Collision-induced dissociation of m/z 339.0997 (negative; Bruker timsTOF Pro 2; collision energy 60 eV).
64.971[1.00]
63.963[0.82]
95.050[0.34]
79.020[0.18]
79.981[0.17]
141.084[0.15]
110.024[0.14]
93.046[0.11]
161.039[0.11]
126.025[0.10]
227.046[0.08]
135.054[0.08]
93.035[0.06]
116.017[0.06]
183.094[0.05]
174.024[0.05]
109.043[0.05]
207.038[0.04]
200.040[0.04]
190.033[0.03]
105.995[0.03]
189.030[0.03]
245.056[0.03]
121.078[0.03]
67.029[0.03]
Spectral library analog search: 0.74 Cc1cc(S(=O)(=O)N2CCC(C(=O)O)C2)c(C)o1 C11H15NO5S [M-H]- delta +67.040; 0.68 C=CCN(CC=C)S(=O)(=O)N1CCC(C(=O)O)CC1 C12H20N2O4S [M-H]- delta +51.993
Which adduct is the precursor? [M-H]-
What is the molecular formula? C13H19F3N2O3S
Formula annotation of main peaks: 174.024 C6H8NO3S-, 161.039 C5H9N2O2S-, 141.084 C7H10FN2-, 95.050 C6H7O-, 93.035 C6H5O-, 79.981 H2NO2S-, 64.971 HO2S-, 63.963 O2S-
Total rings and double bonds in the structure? 4
Substructure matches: tertiary amine, sulfonamide, piperidine, furan, trifluoromethyl
Canonical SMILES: C1(NS(=O)(=O)c2cc(C)oc2C)CCN(CC(F)(F)F)CC1
